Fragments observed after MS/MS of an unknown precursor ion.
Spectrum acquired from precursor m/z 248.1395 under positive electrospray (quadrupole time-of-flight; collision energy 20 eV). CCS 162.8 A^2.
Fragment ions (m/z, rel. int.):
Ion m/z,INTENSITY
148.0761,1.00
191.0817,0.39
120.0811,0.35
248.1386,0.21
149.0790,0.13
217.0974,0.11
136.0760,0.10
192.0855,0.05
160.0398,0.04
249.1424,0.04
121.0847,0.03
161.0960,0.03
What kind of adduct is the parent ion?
[M+H]+
Assigned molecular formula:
C13H17N3O2
What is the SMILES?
C=CCNC(=O)NCc1ccc(C(=O)NC)cc1
